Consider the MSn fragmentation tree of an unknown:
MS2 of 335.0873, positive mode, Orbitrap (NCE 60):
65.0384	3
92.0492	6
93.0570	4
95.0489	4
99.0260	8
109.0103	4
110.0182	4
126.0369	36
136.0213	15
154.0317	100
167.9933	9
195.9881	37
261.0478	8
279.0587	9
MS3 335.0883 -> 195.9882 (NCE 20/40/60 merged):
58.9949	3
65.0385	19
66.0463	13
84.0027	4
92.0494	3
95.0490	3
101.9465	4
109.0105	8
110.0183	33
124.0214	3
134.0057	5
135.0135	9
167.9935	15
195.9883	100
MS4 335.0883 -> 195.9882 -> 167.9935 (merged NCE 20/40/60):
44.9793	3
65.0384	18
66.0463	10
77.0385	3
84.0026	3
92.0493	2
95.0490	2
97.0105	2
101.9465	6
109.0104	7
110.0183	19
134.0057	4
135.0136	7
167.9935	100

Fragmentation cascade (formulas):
C16H19N2O2S2+ -(C8H13NO)-> C8H6NOS2+ -(CO)-> C7H6NS2+
Adduct	[M+H]+
Formula	C16H18N2O2S2
Smiles	c1(C(=O)OCC)c(NC(=S)Nc2ccccc2)sc(C)c1C
